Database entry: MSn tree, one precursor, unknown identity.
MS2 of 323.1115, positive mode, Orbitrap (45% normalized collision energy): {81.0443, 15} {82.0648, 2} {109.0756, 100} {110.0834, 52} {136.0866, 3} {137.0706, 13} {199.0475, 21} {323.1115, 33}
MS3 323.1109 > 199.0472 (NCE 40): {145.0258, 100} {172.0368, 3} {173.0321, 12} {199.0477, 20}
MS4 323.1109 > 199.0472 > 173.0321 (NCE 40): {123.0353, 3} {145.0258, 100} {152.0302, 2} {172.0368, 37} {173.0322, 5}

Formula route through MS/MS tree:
C15H14F3N4O+ -(C6H8N2O)-> C9H6F3N2+ -(C2H2)-> C7H4F3N2+
{"adduct": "[M+H]+", "formula": "C15H13F3N4O", "smiles": "CCc1nccn1Cc1nc(-c2cccc(C(F)(F)F)c2)no1"}
